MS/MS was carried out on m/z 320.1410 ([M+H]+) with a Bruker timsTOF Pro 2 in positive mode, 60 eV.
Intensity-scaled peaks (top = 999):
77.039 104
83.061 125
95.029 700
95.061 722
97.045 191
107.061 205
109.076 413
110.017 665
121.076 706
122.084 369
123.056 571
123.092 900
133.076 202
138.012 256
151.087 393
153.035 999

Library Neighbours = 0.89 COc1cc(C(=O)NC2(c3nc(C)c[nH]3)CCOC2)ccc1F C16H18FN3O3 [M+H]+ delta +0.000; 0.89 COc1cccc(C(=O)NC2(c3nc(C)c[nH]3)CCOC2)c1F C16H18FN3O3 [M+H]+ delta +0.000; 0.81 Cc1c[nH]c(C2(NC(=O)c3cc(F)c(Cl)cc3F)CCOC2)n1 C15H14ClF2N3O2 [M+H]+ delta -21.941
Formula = C16H18FN3O3
Fragments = 153.035 C8H6FO2+, 151.087 C8H11N2O+, 123.092 C7H11N2+, 123.056 C6H7N2O+, 121.076 C7H9N2+, 109.076 C6H9N2+, 95.061 C5H7N2+, 95.029 C6H4F+
Smiles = c1(C)c[nH]c(C2(NC(=O)c3cc(F)ccc3OC)CCOC2)n1
Name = 5-fluoro-2-methoxy-N-[3-(4-methyl-1H-imidazol-2-yl)oxolan-3-yl]benzamide
